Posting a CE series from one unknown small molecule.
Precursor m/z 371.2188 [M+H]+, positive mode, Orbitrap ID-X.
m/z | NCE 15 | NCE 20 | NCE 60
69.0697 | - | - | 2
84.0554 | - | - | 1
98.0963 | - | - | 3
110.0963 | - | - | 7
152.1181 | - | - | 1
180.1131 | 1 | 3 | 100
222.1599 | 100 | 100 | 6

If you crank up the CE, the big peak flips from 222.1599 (C12H20N3O+) to 180.1131 (C9H14N3O+).
Neutral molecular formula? C19H26N6O2. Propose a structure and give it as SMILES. Cc1cn2nc(OCC3CCN(Cc4nc(C(C)C)no4)CC3)ccc2n1.
